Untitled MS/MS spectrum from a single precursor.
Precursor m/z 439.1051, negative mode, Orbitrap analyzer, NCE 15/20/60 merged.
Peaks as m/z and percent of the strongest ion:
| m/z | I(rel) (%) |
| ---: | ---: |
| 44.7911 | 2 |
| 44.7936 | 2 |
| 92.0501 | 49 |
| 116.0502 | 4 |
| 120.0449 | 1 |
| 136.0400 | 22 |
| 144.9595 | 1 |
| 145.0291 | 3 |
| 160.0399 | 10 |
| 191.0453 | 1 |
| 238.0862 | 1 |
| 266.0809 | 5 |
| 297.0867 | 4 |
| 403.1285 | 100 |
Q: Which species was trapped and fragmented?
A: [M+Cl]-
Q: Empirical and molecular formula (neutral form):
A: C23H20N2O5
Q: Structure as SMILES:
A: O=C(O)c1ccc(NC(=O)C(Cc2ccc(O)cc2)NC(=O)c2ccccc2)cc1
Q: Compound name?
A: bentiromide
